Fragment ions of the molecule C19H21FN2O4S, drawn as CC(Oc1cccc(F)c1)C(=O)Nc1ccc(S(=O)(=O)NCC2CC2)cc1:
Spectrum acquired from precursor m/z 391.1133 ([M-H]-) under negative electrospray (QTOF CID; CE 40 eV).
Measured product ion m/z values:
Abundant (>30%): 111.025, 319.092. Less abundant (5-30%): 145.053, 146.061, 163.064, 185.065, 186.072, 201.060, 226.054, 279.081. Low abundance (<5%): 91.019, 225.070.
